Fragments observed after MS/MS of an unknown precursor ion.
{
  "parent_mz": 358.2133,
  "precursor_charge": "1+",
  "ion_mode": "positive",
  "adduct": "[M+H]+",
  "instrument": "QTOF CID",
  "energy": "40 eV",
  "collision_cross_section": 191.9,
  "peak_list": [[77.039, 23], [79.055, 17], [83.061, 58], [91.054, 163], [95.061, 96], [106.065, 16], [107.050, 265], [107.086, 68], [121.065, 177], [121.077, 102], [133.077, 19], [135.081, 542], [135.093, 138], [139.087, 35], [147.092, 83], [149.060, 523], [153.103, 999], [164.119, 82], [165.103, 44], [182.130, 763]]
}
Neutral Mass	357.2052
Precursor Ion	C20H28N3O3+
Fragments	182.130 C9H16N3O+; 153.103 C8H13N2O+; 135.081 C9H11O+
Diagnostic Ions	91.054 = benzyl/tropylium
Formula	C20H27N3O3
Rdbe	9
Groups	amide; alcohol; benzene ring; pyrrolidine; pyrazole
Smiles	CCOc1ccccc1CCC(=O)N1CC(CO)C(c2cnn(C)c2)C1
